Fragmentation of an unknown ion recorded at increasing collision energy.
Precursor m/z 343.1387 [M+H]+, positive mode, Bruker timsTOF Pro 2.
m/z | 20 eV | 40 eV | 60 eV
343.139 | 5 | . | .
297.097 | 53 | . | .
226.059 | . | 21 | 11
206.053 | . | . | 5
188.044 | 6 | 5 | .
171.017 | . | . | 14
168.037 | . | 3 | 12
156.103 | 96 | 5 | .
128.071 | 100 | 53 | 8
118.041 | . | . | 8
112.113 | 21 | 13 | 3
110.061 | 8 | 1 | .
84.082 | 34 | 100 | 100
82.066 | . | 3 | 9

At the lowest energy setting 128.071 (C6H10NO2+) is the base peak; at the highest, 84.082 (C5H10N+) is.
{"fragments": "297.097 C13H12F3N4O+, 226.059 C10H7F3N3+, 171.017 C7H2F3N2+, 156.103 C8H14NO2+, 128.071 C6H10NO2+, 112.113 C7H14N+, 84.082 C5H10N+", "formula": "C15H17F3N4O2", "smiles": "O=C(OCC)N1CCC(Nc2nc(C(F)(F)F)ccc2C#N)CC1"}
